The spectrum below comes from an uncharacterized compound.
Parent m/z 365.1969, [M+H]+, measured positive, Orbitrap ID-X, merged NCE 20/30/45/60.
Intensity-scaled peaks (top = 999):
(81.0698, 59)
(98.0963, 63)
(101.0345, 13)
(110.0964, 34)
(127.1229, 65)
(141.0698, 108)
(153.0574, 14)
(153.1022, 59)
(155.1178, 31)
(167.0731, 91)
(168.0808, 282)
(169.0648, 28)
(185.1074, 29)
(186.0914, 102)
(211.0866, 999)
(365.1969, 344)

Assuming [M+H]+, what neutral mass results? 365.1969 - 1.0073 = 364.1896 Da.
Filtering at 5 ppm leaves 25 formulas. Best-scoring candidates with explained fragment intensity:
C11H22F2N10O2 +0.3 ppm, 95%
C21H24N4O2 -0.8 ppm, 100%
C12H26FN8O2P -1.1 ppm, 93%
C16H25ClN8 +1.5 ppm, 93%
C14H21FN10O +3.4 ppm, 99%
With C21H24N4O2, the peak at m/z 101.0345 becomes C3H5N2O2+; with C14H21FN10O it stays unassigned.
Scoring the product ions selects C21H24N4O2 (mass error -0.8 ppm, RDBE 12).
Annotated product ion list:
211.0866 C13H11N2O+, loss of C8H14N2O
168.0808 C12H10N+, loss of C9H15N3O2
167.0731 C12H9N+, loss of C9H16N3O2
153.1022 C8H13N2O+, loss of C13H12N2O
127.1229 C7H15N2+, loss of C14H10N2O2
98.0963 C6H12N+, loss of C15H13N3O2
81.0698 C6H9+, loss of C15H16N4O2
Substructures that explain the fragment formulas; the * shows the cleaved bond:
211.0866 *C(=O)Nc1ccc(-c2ccccc2)c(C)n1
168.0808 *c1ccc(-c2ccccc2)c(C)n1
167.0731 *c1ccc(-c2ccccc2)c(C)n1
153.1022 *N1CC(=O)NC2CCCCC21
Best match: C1CCC2NC(=O)CN(C(=O)Nc3ccc(-c4ccccc4)c(C)n3)C2C1 [C21H24N4O2]
FYI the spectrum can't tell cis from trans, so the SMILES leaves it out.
